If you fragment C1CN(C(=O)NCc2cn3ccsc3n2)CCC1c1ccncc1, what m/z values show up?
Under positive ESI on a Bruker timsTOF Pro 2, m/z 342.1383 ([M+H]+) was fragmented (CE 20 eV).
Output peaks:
137.0174;25[C6H5N2S+] 163.1236;48[C10H15N2+] 180.0235;100[C7H6N3OS+] 182.0205;5 342.1384;19[C17H20N5OS+]
CCS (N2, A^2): 186.4
